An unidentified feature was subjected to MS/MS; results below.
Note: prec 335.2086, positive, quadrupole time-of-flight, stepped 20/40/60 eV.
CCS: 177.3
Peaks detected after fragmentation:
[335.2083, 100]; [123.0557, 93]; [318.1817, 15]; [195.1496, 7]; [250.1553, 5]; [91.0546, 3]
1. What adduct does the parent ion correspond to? [M+H]+
2. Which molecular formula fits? C17H26N4O3
3. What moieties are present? amide; piperidine; pyrazole
4. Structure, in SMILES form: Cc1cc(C(=O)N2CCC(CC3OCCC3C(N)=O)CC2)n(C)n1
5. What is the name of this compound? (2R,3R)-2-{[1-(1,3-dimethyl-1H-pyrazole-5-carbonyl)piperidin-4-yl]methyl}oxolane-3-carboxamide
